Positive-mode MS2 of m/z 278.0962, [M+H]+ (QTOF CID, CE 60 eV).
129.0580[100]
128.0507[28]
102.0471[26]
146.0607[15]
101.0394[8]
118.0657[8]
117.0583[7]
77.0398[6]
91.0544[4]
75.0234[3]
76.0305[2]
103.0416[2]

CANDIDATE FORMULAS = C7H14F3N3O5 (+1.3 ppm), C13H15N3O2S (+1.5 ppm), C8H15F4N3OS (+6.2 ppm); 30 CHNOPSFCl formulas within 10 ppm
FORMULA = C13H15N3O2S
FRAGMENTS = 129.0580 C9H7N+; 128.0507 C9H6N+; 77.0398 C6H5+
GROUPS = primary amine, sulfonamide, benzene ring, pyridine, pyrrolidine
SMILES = NC1CCN(S(=O)(=O)c2cccc3cnccc23)C1
